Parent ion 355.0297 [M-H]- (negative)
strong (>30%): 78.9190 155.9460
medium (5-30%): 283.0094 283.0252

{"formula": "C14H17BrN2O4", "fragments": "283.0094 C11H12BrN2O2-; 155.9460 C5H3BrN-; 78.9190 Br-", "rdbe": "7", "smiles": "O=C(O)CCN(CC1CCCO1)C(=O)c1cncc(Br)c1", "instrument": "Bruker timsTOF Pro 2", "collision_energy": "40 eV", "ccs": "176.0"}
